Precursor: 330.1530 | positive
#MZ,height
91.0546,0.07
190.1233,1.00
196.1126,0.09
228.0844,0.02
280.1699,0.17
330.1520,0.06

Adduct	[M+H]+
Formula	C19H23NO2S
Diagnostic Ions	91.0546 = benzyl/tropylium
Rdbe	9
Smiles	CCC(C)C(=O)Nc1cccc(CS(=O)Cc2ccccc2)c1
Instrument	Bruker timsTOF Pro 2
Collision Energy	20 eV
Ccs	178.9
